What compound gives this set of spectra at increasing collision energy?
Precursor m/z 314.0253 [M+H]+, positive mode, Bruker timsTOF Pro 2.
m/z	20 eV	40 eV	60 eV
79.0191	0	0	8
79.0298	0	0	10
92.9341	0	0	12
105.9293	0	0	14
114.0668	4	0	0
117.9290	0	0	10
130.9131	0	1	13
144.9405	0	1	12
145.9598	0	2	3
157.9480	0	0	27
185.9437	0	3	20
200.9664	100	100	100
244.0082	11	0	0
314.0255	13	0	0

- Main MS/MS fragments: 244.0082 C8H11BrN3O+, 200.9664 C6H6BrN2O+, 157.9480 C4H3BrN2+, 144.9405 C3H2BrN2+
- What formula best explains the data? C10H12BrN5O2
- Identify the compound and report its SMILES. CCc1n[nH]c(C(=O)N(C)Cc2ncon2)c1Br
